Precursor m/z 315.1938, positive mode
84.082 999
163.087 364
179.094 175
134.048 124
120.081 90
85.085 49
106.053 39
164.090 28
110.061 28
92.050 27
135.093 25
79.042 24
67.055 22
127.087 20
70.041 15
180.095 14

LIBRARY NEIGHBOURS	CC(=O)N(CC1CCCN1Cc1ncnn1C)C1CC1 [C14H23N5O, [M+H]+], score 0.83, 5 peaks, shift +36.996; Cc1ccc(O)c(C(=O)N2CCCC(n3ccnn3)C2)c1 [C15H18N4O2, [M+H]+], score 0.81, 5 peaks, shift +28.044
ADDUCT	[M+H]+
FORMULA	C16H22N6O
FRAGMENTS	179.094 C8H11N4O+; 163.087 C9H11N2O+; 84.082 C5H10N+
SMILES	C1C(n2cncn2)CCCN1C(=O)NC(CC)c1ccncc1
NAME	N-[1-(pyridin-4-yl)propyl]-3-(1H-1,2,4-triazol-1-yl)piperidine-1-carboxamide
INSTRUMENT	Bruker timsTOF Pro 2
COLLISION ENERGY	40 eV
CCS	172.4
